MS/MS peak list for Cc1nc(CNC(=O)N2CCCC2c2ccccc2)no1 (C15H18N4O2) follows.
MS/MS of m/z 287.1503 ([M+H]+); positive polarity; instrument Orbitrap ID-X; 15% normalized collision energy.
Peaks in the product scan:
   peak_mz norm. int.      label
   105.033         15
   114.066         69   C4H8N3O+
   131.085         16    C10H11+
   146.096          2   C10H12N+
   174.091        100  C11H12NO+
   192.102          5
   287.150         36 C15H19N4O2+
